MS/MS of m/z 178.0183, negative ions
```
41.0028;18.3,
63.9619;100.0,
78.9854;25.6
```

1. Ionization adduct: [M-H]-
2. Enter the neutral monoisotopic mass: 179.0252
3. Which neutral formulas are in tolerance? C5H9NO4S (+1.9 ppm), C4H7FN3O2P (-2.3 ppm), C8H6ClN3 (+3.1 ppm); 4 CHNOPSFCl formulas within 5 ppm
4. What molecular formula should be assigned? C5H9NO4S
5. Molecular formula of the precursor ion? C5H8NO4S-
6. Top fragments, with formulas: 78.9854 CH3O2S-, 63.9619 O2S-, 41.0028 C2HO-
7. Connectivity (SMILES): CS(=O)(=O)N1CC(C(=O)O)C1
8. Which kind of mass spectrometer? Orbitrap ID-X
9. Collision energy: 60% (normalized)
